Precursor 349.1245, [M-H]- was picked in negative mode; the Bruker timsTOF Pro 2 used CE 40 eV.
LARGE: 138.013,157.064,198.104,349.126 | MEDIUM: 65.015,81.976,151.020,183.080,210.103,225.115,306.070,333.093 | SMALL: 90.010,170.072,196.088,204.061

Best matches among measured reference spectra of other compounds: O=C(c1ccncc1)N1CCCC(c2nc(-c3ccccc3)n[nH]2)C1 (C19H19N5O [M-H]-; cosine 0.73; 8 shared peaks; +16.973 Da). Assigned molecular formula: C18H18N6S. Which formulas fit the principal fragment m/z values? 198.104 C12H12N3-, 157.064 C9H7N3-, 138.013 C5H4N3S-. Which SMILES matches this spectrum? Cc1nsc(N2CCCC(c3n[nH]c(-c4ccccc4)n3)C2)c1C#N.
